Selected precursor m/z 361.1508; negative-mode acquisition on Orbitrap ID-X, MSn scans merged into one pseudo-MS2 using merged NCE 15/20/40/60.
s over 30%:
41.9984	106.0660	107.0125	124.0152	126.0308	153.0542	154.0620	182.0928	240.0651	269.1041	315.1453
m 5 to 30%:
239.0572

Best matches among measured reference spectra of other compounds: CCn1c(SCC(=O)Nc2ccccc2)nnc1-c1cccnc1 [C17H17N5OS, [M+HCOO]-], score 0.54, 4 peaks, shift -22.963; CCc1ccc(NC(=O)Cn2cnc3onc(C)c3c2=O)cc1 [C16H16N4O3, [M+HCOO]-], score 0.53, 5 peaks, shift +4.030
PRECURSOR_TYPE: [M+HCOO]-
Computed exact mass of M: 316.1535
Suggest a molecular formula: C16H20N4O3
Peaks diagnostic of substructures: 41.9984 = cyanate
Q: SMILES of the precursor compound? CCOc1ncc(NC(=O)Nc2ccccc2C)c(OCC)n1
